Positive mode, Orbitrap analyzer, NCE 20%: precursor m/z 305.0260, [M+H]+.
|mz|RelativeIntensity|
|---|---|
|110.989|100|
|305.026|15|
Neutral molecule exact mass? 304.0186. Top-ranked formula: C13H9ClN4OS. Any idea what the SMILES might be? Nc1nc(-c2ccc(Cl)cc2)nn1C(=O)c1cccs1.
